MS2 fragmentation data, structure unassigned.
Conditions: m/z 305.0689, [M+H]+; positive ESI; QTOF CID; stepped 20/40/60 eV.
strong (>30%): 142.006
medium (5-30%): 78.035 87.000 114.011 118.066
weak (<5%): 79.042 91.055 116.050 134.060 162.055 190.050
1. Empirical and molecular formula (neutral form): C15H13ClN2O3
2. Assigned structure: Cn1cc(Cl)cc1C(=O)N1CC(C(=O)O)c2ccccc21
